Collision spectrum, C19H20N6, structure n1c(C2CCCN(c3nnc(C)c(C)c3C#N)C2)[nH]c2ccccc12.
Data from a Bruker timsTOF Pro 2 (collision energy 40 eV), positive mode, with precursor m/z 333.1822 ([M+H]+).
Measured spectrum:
185.108 100
170.085 22
215.130 11
169.077 6
159.092 5
119.061 3
